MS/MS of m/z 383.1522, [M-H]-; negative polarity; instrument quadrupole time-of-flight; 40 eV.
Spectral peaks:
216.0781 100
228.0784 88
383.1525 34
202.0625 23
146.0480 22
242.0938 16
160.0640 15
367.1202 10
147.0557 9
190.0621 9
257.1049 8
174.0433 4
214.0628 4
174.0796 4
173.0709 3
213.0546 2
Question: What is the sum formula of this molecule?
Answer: C20H21FN4O3
Question: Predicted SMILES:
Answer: COc1cc(F)ccc1N1CCN(C(=O)c2ccc3[nH]c(=O)n(C)c3c2)CC1
